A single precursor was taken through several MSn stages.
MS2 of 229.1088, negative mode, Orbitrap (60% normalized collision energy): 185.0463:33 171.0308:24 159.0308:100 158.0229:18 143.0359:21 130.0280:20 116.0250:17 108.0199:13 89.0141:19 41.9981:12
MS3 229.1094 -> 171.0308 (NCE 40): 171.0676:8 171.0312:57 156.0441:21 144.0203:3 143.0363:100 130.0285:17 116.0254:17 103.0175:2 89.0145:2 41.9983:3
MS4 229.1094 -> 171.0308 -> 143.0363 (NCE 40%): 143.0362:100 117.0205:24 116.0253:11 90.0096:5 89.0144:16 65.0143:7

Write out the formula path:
C12H13N4O- -(C4H10)-> C8H3N4O- -(CO)-> C7H3N4-
Ion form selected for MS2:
[M-H]-
Molecular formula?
C12H14N4O
Class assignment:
Organoheterocyclic compounds > Imidazopyrazines
Common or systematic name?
Tirasemtiv
Connectivity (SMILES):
C#Cc1cnc2[nH]c(=O)n(C(CC)CC)c2n1
